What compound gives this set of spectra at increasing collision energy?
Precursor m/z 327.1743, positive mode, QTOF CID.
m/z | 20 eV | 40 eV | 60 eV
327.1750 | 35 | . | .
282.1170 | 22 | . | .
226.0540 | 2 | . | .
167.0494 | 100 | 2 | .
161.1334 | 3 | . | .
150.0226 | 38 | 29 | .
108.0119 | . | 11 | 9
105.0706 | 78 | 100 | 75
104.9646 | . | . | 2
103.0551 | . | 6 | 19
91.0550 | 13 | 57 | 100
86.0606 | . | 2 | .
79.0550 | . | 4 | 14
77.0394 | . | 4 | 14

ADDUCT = [M+H]+
FRAGMENTS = 282.1170 C14H20NO3S+; 150.0226 C4H8NO3S+; 108.0119 C2H6NO2S+; 105.0706 C8H9+; 103.0551 C8H7+; 91.0550 C7H7+; 79.0550 C6H7+; 77.0394 C6H5+
FORMULA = C16H26N2O3S
SMILES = CN(C)S(=O)(=O)CC(=O)NC(Cc1ccccc1)C(C)(C)C
